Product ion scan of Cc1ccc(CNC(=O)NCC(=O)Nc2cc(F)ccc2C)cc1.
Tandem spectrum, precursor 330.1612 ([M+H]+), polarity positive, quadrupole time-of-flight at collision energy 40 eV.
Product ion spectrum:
dominant, 30-100%: [105.070,126.072,138.072]
intermediate, 5-30%: [103.053]
minor, 0-5%: [77.039,79.054,101.035,106.062,109.044,111.050,134.097]
CCS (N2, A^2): 249.6
